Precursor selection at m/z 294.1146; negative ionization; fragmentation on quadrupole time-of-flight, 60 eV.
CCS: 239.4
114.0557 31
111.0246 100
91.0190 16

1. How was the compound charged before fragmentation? [M-H]-
2. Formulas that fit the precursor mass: C12H23Cl2N3O (+0.2 ppm), C15H18FNO4 (-0.4 ppm), C13H18ClN5O (+6.4 ppm), C13H23F2NS2 (-7.2 ppm), C13H15F2N5O (-8.8 ppm); 26 CHNOPSFCl formulas within 10 ppm
3. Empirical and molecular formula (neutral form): C15H18FNO4
4. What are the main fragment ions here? 114.0557 C5H8NO2-; 111.0246 C6H4FO-; 91.0190 C6H3O-
5. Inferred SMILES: C1CCN(C(=O)CCCOc2cccc(F)c2)C1C(=O)O
6. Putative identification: 1-[4-(3-fluorophenoxy)butanoyl]pyrrolidine-2-carboxylic acid
